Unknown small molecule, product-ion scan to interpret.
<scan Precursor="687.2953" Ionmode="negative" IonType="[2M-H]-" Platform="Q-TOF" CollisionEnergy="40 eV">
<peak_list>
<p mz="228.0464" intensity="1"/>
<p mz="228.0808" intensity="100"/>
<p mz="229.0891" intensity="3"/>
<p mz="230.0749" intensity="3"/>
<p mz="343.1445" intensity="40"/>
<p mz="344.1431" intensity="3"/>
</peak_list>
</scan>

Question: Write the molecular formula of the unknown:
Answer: C14H24N4O4S
Question: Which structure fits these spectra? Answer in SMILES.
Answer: CCC(CO)NC(=O)Nc1ccc(S(=O)(=O)NC(C)(C)C)cn1
